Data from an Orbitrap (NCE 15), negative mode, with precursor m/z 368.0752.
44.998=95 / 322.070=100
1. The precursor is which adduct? [M+HCOO]-
2. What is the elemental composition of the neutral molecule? C16H12F3NO3
3. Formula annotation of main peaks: 322.070 C16H11F3NO3-, 44.998 CHO2-
4. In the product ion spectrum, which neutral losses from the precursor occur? CH2O2 (formic acid from the adduct) to 322.070
5. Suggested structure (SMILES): O=C(NCc1cccc(C(F)(F)F)c1)c1ccc2c(c1)OCO2
